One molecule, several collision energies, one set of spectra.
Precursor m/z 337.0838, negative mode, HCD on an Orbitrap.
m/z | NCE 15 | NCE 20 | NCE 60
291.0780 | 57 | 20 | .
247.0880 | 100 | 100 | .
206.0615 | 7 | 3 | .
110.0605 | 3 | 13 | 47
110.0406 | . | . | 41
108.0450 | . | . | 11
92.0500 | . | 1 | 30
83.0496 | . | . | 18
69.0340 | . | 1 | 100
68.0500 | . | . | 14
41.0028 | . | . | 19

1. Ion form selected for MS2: [M+HCOO]-
2. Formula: C14H13FN2O4
3. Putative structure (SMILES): Cc1noc(C)c1CC(=O)Nc1ccc(F)c(C(=O)O)c1
